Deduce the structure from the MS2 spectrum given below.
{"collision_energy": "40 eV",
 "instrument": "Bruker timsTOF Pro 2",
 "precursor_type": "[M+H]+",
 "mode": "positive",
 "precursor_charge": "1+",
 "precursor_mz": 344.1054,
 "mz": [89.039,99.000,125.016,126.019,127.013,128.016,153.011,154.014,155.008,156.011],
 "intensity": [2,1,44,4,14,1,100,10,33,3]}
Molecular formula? C19H18ClNO3. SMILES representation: Cc1c(Cl)cccc1C(=O)N1CC(C(=O)O)C(c2ccccc2)C1.
